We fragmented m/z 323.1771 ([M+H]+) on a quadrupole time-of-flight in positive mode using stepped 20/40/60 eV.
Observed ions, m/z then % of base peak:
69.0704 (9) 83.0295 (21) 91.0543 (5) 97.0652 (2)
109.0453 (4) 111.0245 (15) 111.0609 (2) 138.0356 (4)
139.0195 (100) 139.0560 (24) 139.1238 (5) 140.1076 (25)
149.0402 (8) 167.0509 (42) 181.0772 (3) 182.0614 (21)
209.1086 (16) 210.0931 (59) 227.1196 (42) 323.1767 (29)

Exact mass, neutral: 322.1693
Deduce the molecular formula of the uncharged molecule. C17H23FN2O3
What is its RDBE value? 7
List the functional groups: amide, benzene ring, aryl fluoride
Predicted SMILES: CCOc1c(F)cccc1C(=O)NCCNC(=O)C1CCCC1
Compound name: N-[2-(cyclopentylformamido)ethyl]-2-ethoxy-3-fluorobenzamide
